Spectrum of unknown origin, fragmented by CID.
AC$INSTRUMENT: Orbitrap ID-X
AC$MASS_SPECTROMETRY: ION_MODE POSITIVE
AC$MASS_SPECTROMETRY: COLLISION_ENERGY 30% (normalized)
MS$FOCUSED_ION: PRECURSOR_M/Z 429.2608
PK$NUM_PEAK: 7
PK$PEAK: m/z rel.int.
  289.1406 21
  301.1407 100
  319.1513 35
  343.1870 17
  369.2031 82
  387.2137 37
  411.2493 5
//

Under [M+H]+, neutral M equals 429.2608 - 1.0073 = 428.2535 Da.
Mass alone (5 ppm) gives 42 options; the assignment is C22H32N6O3, error -0.2 ppm, RDBE 10.
Can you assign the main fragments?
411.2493 C22H31N6O2+, loss of water (H2O)
387.2137 C19H27N6O3+, loss of propene (C3H6)
369.2031 C19H25N6O2+, loss of C3H8O
343.1870 C17H23N6O2+, loss of C5H10O
301.1407 C14H17N6O2+, loss of C8H16O
289.1406 C13H17N6O2+, loss of C9H16O
Substructures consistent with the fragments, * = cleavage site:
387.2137 *n1c(-n2nc(CC)cc2CC)nc2c1c(=O)n(CC(=O)C(C)(C)C)c(=O)n2C
343.1870 *Cn1c(=O)c2c(nc(-n3nc(CC)cc3CC)n2C(C)C)n(C)c1=O
289.1406 *n1c(=O)c2c(nc(-n3nc(CC)cc3CC)n2*)n(C)c1=O
Conclusion: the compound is CCc1cc(CC)n(-c2nc3c(c(=O)n(CC(=O)C(C)(C)C)c(=O)n3C)n2C(C)C)n1, formula C22H32N6O3.
